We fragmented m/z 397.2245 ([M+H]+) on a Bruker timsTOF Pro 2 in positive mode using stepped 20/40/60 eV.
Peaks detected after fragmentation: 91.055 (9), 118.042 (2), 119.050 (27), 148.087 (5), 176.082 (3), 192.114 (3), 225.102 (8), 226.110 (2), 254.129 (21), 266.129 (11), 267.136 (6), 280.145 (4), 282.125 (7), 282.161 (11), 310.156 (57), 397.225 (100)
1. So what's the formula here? C22H28N4O3
2. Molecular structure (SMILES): Cc1nc(N2CCOCC2)ccc1NC(=O)c1cccc(CN2CCOCC2)c1
